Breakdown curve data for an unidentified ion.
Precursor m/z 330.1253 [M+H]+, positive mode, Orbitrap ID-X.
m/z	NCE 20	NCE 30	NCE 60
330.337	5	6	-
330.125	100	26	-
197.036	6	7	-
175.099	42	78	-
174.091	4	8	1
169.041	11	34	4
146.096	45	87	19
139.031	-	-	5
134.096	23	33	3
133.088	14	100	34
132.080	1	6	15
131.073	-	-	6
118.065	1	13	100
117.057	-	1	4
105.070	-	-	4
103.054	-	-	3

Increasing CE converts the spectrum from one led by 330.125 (C19H21ClNO2+) to one led by 118.065 (C8H8N+).
fragments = 175.099 C11H13NO+, 169.041 C9H10ClO+, 146.096 C10H12N+, 134.096 C9H12N+, 133.088 C9H11N+, 132.080 C9H10N+, 118.065 C8H8N+
formula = C19H20ClNO2
smiles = Cc1cc(OCC(=O)N2c3ccccc3CC2C)cc(C)c1Cl
